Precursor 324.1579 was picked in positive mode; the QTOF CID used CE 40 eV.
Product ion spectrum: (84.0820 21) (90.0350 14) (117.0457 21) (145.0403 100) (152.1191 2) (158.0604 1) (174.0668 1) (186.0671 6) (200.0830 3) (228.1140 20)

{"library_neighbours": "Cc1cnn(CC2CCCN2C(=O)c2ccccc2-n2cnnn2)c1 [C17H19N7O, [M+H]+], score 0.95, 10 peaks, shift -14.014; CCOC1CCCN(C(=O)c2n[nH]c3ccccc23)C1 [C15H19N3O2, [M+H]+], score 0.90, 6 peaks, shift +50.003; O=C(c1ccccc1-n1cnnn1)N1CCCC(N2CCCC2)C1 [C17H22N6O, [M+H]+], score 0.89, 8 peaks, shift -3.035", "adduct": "[M+H]+", "formula": "C16H17N7O", "fragments": "228.1140 C13H14N3O+, 145.0403 C8H5N2O+, 117.0457 C7H5N2+, 90.0350 C6H4N+, 84.0820 C5H10N+", "smiles": "O=C(c1ccccc1-n1cnnn1)N1CCCC1Cn1cccn1", "name": "1-(2-{2-[(1H-pyrazol-1-yl)methyl]pyrrolidine-1-carbonyl}phenyl)-1H-1,2,3,4-tetrazole"}
